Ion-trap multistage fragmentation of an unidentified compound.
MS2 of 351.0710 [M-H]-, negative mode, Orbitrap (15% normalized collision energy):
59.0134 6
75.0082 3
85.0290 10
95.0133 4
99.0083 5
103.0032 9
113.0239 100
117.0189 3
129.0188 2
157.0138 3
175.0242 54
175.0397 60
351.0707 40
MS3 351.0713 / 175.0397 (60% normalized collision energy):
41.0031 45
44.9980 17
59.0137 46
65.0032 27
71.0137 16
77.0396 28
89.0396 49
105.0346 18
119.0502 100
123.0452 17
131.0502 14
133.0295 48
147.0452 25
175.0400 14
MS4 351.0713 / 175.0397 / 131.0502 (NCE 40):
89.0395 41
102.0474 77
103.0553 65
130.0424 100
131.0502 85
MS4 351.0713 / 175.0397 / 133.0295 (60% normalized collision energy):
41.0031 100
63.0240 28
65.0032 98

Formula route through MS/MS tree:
C16H15O9-, minus C6H8O6 gives C10H7O3-, minus CO2 gives C9H7O-
C16H15O9-, minus C6H8O6 gives C10H7O3-, minus C2H2O gives C8H5O2-
formula: C16H16O9
class: Coumarins and derivatives / Coumarin glycosides
smiles: Cc1cc(=O)oc2cc(OC3OC(C(=O)O)C(O)C(O)C3O)ccc12
name: 4-Methylumbelliferylglucuronide
